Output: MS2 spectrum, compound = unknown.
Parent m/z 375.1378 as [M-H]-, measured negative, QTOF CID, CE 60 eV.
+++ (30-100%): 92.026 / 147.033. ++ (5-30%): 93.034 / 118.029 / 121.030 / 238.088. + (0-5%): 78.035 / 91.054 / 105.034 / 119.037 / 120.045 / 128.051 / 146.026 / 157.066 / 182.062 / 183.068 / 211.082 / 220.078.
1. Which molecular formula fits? C22H20N2O4
2. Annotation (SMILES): O=C(NC(Cc1ccccc1)C(=O)O)c1cccc(OCc2cccnc2)c1
